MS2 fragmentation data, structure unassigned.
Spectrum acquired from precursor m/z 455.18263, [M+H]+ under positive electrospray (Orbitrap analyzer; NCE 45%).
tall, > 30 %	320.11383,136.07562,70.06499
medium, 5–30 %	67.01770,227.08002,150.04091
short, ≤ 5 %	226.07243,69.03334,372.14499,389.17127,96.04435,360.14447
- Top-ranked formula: C25H22N6O3
- Identify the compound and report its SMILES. CC#CC(=O)N1CCC(n2c(=O)n(-c3ccc(Oc4ccccc4)cc3)c3c(N)ncnc32)C1
- Can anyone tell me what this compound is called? Tirabrutinib
